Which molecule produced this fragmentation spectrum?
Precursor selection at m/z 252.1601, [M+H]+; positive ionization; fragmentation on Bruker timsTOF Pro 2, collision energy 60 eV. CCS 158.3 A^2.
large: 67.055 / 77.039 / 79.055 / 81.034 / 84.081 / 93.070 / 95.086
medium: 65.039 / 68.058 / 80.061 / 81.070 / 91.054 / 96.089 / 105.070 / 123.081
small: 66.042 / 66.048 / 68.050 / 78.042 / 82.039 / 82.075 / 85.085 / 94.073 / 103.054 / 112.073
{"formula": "C14H21NO3", "smiles": "OC(=O)C1CCCN(C(=O)C=C2CCCCC2)C1"}
